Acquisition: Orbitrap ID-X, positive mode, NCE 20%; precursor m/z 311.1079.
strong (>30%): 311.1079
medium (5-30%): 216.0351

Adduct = [M+H]+
Candidate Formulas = C11H17ClF2N4O2 (-0.6 ppm), C15H14N6S (+1.8 ppm), C11H19FN2O5S (+2.4 ppm), C14H19ClN4S (-4.1 ppm); 28 CHNOPSFCl formulas within 5 ppm
Formula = C15H14N6S
Precursor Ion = C15H15N6S+
Smiles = CCn1cnc2c(Nc3ccc4sc(C)nc4c3)ncnc21
Name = 9-ethyl-N-(2-methyl-1,3-benzothiazol-5-yl)-9H-purin-6-amine
